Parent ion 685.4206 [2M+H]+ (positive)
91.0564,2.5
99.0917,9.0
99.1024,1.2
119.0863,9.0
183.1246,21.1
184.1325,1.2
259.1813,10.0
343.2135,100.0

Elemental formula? C19H26N4O2
Can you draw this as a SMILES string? Cc1nc(CN2CCN(C(=O)CC(C)(C)c3ccccc3)CC2)no1
MS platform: Bruker timsTOF Pro 2
CE: 20/40/60 eV combined
Collision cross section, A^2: 260.7
